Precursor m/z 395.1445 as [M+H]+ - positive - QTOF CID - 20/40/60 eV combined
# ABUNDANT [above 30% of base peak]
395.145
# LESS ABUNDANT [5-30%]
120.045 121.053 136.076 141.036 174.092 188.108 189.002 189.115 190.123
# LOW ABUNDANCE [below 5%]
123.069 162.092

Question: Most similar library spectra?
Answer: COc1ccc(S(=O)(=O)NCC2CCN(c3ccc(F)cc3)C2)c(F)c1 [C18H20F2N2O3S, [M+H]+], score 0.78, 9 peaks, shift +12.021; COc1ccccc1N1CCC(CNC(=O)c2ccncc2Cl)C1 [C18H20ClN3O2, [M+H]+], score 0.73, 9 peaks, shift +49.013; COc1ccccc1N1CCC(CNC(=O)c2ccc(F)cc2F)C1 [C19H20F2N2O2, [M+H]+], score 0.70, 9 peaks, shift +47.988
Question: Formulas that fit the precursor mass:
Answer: C15H30F3O2PS2 (-1.2 ppm), C19H23FN2O4S (+2.5 ppm), C11H27FN4O6S2 (+4.1 ppm), C11H24F2N4O7S (+9.8 ppm); 152 CHNOPSFCl formulas within 10 ppm
Question: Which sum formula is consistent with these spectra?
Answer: C19H23FN2O4S
Question: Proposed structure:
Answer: COc1ccc(S(=O)(=O)NCC2CCN(c3ccccc3OC)C2)c(F)c1
Question: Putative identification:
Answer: 2-fluoro-4-methoxy-N-{[1-(2-methoxyphenyl)pyrrolidin-3-yl]methyl}benzene-1-sulfonamide
